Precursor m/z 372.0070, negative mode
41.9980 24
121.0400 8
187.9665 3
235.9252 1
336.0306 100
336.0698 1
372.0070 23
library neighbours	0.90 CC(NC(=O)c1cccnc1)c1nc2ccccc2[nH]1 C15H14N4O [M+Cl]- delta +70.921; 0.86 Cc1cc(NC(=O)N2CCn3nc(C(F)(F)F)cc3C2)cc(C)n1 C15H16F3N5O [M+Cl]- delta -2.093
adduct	[M+Cl]-
candidate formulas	C14H7N7O2S (-1.8 ppm), C14H13ClN3O3P (-2.1 ppm), C9H7F4N7OS (+2.1 ppm), C15H13Cl2N3O2 (-2.6 ppm); 53 CHNOPSFCl formulas within 5 ppm
formula	C15H13Cl2N3O2
fragments	336.0306 C15H12Cl2N3O2-; 41.9980 CNO-
diagnostic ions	41.9980 = cyanate
smiles	O=C(NCCNC(=O)c1ccc(Cl)c(Cl)c1)c1ccncc1
name	N-{2-[(3,4-dichlorobenzoyl)amino]ethyl}isonicotinamide
instrument	Orbitrap ID-X
collision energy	merged NCE 15/20/60
